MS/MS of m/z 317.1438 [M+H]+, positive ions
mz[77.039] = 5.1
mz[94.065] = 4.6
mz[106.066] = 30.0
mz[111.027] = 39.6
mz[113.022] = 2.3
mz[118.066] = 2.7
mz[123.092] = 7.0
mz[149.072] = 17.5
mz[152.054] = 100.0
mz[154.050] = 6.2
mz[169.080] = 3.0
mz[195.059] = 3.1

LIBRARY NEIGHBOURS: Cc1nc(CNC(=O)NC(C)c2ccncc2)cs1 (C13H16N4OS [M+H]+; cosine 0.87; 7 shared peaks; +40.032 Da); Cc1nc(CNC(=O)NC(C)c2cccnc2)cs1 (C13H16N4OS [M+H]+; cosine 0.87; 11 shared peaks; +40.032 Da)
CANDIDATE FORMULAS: C13H27ClFO3P (-1.6 ppm), C16H20N4OS (+2.3 ppm), C14H22FN2O3P (+4.2 ppm), C8H16F4N8O (-5.7 ppm), C12H26ClFN2O2S (-7.1 ppm); 43 CHNOPSFCl formulas within 10 ppm
FORMULA: C16H20N4OS
RDBE: 9
SMILES: O=C(NCCc1ccccn1)NC1CCCc2nc(C)sc21
INSTRUMENT: Bruker timsTOF Pro 2
COLLISION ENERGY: 40 eV
CCS: 177.5
